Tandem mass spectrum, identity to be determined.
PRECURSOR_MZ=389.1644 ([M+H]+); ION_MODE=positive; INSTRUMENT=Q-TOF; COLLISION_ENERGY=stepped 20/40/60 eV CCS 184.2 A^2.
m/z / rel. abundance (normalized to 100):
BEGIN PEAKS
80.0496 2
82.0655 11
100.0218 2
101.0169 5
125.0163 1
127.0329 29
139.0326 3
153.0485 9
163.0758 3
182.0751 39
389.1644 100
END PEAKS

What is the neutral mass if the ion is [M+H]+? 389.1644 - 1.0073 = 388.1571 Da.
Elemental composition C19H24N4O3S (+0.5 ppm, RDBE 10), picked from 113 formulas within 10 ppm.
Fragment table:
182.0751 C8H12N3S+, loss of C11H13NO3
163.0758 C10H11O2+, loss of C9H14N4OS
153.0485 C7H9N2S+, loss of C12H16N2O3
139.0326 C6H7N2S+, loss of C13H18N2O3
127.0329 C5H7N2S+, loss of C14H18N2O3
101.0169 C3H5N2S+, loss of C16H20N2O3
82.0655 C5H8N+, loss of C14H17N3O3S
The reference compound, O=C(CN1CCN(c2nccs2)CC1)NCCc1ccc2c(c1)OCCO2, has the formula C19H24N4O3S.
